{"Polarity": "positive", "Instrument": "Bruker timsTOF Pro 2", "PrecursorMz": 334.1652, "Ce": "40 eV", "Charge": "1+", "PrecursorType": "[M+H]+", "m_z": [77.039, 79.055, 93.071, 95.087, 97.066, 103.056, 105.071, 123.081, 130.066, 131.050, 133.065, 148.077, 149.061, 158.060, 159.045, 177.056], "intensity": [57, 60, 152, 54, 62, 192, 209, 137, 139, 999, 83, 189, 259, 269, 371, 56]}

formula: C18H23NO5
smiles: O=C(CCc1ccccc1C(=O)O)NC1CC(O)C12CCOCC2
